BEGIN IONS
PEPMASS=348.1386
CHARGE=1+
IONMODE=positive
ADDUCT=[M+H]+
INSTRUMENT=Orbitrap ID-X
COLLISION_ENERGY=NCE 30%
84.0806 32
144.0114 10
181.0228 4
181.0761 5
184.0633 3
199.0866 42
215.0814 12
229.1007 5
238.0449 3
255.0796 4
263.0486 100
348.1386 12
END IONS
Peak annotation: 263.0486 C12H11N2O3S+, 199.0866 C12H11N2O+, 84.0806 C5H10N+. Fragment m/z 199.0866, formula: C12H11N2O+. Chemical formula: C17H21N3O3S. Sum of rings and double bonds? 9. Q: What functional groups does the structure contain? amide; sulfonamide; benzene ring; piperidine. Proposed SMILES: Cn1cc(S(=O)(=O)N2CCCCC2)cc1C(=O)Nc1ccccc1. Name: 1-METHYL-N-PHENYL-4-(PIPERIDINE-1-SULFONYL)-1H-PYRROLE-2-CARBOXAMIDE.
